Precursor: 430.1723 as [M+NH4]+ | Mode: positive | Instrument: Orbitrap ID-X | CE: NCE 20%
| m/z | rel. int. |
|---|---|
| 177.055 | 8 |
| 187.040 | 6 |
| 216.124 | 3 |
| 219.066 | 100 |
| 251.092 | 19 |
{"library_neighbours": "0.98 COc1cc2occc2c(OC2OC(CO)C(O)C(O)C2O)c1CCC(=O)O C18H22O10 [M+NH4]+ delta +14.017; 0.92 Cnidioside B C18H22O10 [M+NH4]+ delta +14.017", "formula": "C19H24O10", "fragments": "251.092 C13H15O5+; 219.066 C12H11O4+; 177.055 C10H9O3+", "rdbe": "8", "class": "Carbohydrates and carbohydrate conjugates", "smiles": "COC(=O)CCc1cc2ccoc2c(OC)c1OC1OC(CO)C(O)C(O)C1O", "name": "Cnidioside B methyl ester"}
